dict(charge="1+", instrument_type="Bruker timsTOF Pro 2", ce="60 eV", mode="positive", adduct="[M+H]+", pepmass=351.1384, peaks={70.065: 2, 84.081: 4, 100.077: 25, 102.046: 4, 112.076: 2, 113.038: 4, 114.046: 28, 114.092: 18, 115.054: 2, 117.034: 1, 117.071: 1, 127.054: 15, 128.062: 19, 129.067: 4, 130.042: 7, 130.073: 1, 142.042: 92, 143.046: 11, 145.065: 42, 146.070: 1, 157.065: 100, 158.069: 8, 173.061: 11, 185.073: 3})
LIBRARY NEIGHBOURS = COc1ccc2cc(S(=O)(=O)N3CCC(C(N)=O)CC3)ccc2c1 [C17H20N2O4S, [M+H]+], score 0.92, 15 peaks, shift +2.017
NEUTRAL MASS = 350.1300
FORMULA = C17H22N2O4S
PRECURSOR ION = C17H23N2O4S+
DIAGNOSTIC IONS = 100.077 = methylene-morpholinium
SMILES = COc1ccc2cc(S(=O)(=O)NCCN3CCOCC3)ccc2c1
NAME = 6-methoxy-N-[2-(morpholin-4-yl)ethyl]naphthalene-2-sulfonamide
